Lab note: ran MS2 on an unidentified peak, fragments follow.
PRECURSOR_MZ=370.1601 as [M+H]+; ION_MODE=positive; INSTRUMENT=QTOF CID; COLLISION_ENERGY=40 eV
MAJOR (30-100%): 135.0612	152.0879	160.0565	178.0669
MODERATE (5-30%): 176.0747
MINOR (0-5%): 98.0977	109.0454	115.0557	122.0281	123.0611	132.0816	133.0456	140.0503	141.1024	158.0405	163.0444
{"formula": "C17H24FN3O3S", "smiles": "CS(=O)(=O)N1CCC(CNC(=O)N2CCc3cc(F)ccc3C2)CC1", "name": "6-fluoro-N-[(1-methanesulfonylpiperidin-4-yl)methyl]-1,2,3,4-tetrahydroisoquinoline-2-carboxamide"}
